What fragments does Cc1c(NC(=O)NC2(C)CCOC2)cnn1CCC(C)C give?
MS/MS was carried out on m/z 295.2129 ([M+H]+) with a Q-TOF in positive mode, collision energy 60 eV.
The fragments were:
69.045:46 (C3H5N2+)
81.046:348 (C4H5N2+)
82.053:126 (C4H6N2+)
96.056:84 (C4H6N3+)
97.040:75 (C4H5N2O+)
98.072:32 (C4H8N3+)
107.025:62 (C5H3N2O+)
124.051:1000 (C5H6N3O+)
Collision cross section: 176.8
